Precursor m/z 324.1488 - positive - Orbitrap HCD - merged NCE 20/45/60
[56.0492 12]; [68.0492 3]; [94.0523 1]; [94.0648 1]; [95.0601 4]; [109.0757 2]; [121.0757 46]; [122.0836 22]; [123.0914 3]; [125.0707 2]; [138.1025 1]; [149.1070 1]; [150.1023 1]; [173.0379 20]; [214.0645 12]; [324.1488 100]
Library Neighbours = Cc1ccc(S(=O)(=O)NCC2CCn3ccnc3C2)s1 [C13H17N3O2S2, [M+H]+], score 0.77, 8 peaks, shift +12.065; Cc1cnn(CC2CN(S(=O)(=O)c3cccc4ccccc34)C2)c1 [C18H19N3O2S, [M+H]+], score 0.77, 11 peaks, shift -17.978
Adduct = [M+H]+
Formula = C14H21N5O2S
Precursor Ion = C14H22N5O2S+
Smiles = Cc1cnn(CC2CN(S(=O)(=O)c3c(C)nn(C)c3C)C2)c1
